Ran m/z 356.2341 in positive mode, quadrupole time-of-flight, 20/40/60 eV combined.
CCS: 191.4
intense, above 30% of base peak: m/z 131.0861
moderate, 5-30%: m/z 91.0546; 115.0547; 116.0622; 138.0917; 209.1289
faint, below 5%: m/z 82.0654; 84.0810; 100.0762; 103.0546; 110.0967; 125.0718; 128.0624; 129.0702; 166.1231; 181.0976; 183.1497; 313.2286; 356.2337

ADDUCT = [M+H]+
FORMULA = C21H29N3O2
SMILES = O=C(NCc1ccc(C2CC2)cc1)N1CCC(N2CCCCC2=O)CC1
